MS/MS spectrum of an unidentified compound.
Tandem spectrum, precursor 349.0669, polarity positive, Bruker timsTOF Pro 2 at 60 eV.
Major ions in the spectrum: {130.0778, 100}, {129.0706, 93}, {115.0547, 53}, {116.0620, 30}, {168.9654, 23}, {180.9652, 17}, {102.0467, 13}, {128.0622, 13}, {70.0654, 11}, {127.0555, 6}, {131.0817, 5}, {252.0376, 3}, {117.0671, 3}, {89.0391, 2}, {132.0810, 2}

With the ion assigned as [M+H]+, the free molecule has mass 349.0669 - 1.0073 = 348.0596.
The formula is C15H17BrN4O (+3.0 ppm, RDBE 9).
Top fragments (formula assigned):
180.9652 C8H6Br+, loss of C7H12N4O
168.9654 C7H6Br+, loss of C8H12N4O
130.0778 C10H10+, loss of C5H8BrN4O
129.0706 C10H9+, loss of C5H9BrN4O
116.0620 C9H8+, loss of C6H10BrN4O
115.0547 C9H7+, loss of C6H11BrN4O
102.0467 C8H6+, loss of C7H12BrN4O
For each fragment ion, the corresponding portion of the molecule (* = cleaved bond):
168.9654 *C(*)c1ccccc1Br
Structure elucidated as O=C(Cn1ccnn1)N1CCC(c2ccccc2Br)CC1; its formula is C15H17BrN4O.
